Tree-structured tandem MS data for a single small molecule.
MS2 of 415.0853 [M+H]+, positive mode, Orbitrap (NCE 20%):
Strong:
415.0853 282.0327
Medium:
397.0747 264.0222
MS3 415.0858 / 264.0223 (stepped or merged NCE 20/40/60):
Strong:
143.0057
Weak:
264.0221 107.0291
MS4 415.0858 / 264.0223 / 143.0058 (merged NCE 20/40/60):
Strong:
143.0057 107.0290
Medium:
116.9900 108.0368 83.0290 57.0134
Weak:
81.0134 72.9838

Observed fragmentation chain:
C21H17ClFN2O4+, minus C8H9NO2 gives C13H8ClFNO2+, minus C6H3NO2 gives C7H5ClF+
FORMULA	C21H16ClFN2O4
SMILES	O=C(Nc1ccc2c(c1)OCCO2)c1cccn(Cc2c(F)cccc2Cl)c1=O
